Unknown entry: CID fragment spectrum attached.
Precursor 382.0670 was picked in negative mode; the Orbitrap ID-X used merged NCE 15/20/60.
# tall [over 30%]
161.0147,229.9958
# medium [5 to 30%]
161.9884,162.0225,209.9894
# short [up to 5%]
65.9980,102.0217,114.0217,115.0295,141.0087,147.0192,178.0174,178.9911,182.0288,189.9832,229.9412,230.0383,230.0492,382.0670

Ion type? [M-H]-. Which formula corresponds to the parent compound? C16H15F2N3O4S. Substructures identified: methoxy; benzene ring; pyridine; imidazole. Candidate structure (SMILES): COc1ccnc(C[S+]([O-])c2nc3ccc(OC(F)F)cc3[nH]2)c1OC. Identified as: pantoprazole.
